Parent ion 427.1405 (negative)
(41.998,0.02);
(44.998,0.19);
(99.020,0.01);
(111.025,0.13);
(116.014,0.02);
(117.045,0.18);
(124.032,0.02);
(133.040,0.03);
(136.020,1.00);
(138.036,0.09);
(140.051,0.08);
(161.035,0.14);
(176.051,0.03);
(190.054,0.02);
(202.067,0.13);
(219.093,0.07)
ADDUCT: [M+HCOO]-
NEUTRAL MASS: 382.1441
CANDIDATE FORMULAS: C18H19ClN8 (+0.5 ppm), C10H22F4N6O3S (+3.3 ppm), C20H19FN4O3 (-4.8 ppm); 58 CHNOPSFCl formulas within 5 ppm
FORMULA: C20H19FN4O3
PRECURSOR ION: C21H20FN4O5-
FRAGMENTS: 161.035 C8H5N2O2-; 138.036 C7H5FNO-; 133.040 C7H5N2O-; 117.045 C7H5N2-
DIAGNOSTIC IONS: 41.998 = cyanate
SMILES: O=C(NCC(=O)N1CCC(c2noc3cc(F)ccc23)CC1)c1cccnc1
INSTRUMENT: Orbitrap ID-X
COLLISION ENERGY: NCE 60
